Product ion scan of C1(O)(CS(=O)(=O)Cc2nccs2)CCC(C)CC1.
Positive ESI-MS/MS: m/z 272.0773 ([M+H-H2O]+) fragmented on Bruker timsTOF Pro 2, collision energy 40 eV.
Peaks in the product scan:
> 30 % at m/z 99.0142.
5–30 % at m/z 67.0547 81.0698 98.0064 109.1017.
≤ 5 % at m/z 79.0534 107.0861.
